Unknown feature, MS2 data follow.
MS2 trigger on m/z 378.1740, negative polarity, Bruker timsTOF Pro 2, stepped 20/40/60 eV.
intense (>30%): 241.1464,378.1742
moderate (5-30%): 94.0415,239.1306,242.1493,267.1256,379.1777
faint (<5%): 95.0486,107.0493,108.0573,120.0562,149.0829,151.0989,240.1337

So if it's [M-H]-, the molecule itself is 378.1740 + 1.0073 = 379.1813 Da.
Mass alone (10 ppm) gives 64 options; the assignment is C21H22FN5O, error +1.2 ppm, RDBE 13.
Subformula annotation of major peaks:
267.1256 C15H15N4O-, loss of C6H6FN
241.1464 C14H17N4-, loss of C7H4FNO
239.1306 C14H15N4-, loss of C7H6FNO
149.0829 C7H9N4-, loss of C14H12FNO
94.0415 C4H4N3-, loss of C17H17FN2O
All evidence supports C21H22FN5O with the connectivity O=C(Nc1ccc(F)cc1)C(c1ccccc1)N1CCC(c2nnc[nH]2)CC1.
